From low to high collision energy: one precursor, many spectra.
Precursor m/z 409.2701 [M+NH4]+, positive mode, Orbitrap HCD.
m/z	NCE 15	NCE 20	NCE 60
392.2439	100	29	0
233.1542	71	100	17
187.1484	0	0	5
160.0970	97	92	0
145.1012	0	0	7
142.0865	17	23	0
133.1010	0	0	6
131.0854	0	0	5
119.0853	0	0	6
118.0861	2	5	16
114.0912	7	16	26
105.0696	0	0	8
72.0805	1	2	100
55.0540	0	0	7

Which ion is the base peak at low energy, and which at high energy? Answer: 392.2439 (C22H34NO5+) and 72.0805 (C4H10N+), respectively.
FRAGMENTS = 392.2439 C22H34NO5+; 233.1542 C15H21O2+; 160.0970 C7H14NO3+; 142.0865 C7H12NO2+; 118.0861 C5H12NO2+; 114.0912 C6H12NO+; 72.0805 C4H10N+
FORMULA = C22H33NO5
CLASS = Naphthofurans
NAME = Berkedrimane A
SMILES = CC(=O)NC(C(=O)OC1CCC(C)(C)C2CC=C3C(=O)OCC3C12C)C(C)C
